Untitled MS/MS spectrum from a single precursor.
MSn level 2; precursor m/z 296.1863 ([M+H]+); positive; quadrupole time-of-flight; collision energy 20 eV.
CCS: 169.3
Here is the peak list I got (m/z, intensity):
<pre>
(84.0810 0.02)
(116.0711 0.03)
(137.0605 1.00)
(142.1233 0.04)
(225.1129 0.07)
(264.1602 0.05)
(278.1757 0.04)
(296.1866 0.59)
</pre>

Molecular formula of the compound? C16H25NO4
Can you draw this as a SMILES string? COCC1CN(C(=O)c2ccoc2C(C)C)CC(C)(C)O1
